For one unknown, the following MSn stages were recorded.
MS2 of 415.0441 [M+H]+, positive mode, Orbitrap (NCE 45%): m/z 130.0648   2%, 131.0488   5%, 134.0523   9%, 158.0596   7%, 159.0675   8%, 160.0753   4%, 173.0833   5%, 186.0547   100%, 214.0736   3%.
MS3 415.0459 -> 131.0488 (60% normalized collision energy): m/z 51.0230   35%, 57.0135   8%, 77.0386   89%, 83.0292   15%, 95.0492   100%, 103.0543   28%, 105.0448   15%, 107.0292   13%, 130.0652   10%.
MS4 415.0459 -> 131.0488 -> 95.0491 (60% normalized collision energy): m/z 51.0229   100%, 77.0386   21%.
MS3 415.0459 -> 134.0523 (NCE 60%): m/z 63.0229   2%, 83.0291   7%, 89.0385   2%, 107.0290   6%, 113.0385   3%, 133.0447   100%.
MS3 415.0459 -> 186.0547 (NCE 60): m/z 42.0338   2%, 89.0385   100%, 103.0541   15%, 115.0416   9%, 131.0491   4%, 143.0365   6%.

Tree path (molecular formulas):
C20H17BrFN2O2+ -(C11H10BrN2O2)-> C9H7F+
C20H17BrFN2O2+ -(C9H9BrFN)-> C11H8NO2+
- Proposed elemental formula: C20H16BrFN2O2
- Compound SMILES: Cn1cc(C(=O)NC2CC2c2ccc(Br)c(F)c2)c2ccccc2c1=O
